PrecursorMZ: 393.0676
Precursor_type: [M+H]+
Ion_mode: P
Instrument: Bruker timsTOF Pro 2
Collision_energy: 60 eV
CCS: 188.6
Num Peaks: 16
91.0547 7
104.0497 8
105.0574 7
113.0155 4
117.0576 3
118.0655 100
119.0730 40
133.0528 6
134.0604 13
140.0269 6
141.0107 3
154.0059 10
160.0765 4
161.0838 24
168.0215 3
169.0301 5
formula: C18H17ClN2O4S
groups: amide, aniline nitrogen, sulfonamide, benzene ring, aryl chloride
smiles: CC(=O)N1CCc2cc(S(=O)(=O)N3CCOc4c(Cl)cccc43)ccc21
name: 1-{5-[(8-chloro-3,4-dihydro-2H-1,4-benzoxazin-4-yl)sulfonyl]-2,3-dihydro-1H-indol-1-yl}ethan-1-one
